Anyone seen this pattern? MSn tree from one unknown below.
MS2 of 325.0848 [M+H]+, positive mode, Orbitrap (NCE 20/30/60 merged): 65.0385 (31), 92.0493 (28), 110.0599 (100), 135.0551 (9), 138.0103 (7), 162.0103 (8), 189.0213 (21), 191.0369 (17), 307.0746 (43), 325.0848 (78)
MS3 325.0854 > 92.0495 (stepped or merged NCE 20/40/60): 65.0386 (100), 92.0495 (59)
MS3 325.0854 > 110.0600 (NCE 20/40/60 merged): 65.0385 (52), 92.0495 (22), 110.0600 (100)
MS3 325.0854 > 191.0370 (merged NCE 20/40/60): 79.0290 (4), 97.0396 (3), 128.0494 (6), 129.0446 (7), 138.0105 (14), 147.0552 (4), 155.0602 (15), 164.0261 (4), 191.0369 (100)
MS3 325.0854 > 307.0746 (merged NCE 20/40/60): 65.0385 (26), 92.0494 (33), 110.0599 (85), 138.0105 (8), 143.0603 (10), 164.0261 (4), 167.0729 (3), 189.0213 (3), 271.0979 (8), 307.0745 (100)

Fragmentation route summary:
C17H14ClN4O+ -(C11H8ClN3O)-> C6H6N+
C17H14ClN4O+ -(C7H6N2O)-> C10H8ClN2+
C17H14ClN4O+ -(H2O)-> C17H12ClN4+
Formula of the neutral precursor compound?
C17H13ClN4O
Enter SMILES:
O=C(NCc1ccccn1)c1ccnc(-c2ccc(Cl)cc2)n1
